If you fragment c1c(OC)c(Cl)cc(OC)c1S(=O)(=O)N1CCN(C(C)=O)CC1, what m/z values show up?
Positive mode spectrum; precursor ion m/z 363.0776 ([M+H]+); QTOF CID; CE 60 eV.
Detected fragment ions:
77.038 ... 657 (C6H5+), 85.076 ... 999 (C4H9N2+),
108.057 ... 399, 111.000 ... 472 (C6H4Cl+),
124.052 ... 203, 125.987 ... 477,
159.021 ... 173 (C7H8ClO2+)
CCS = 182.1
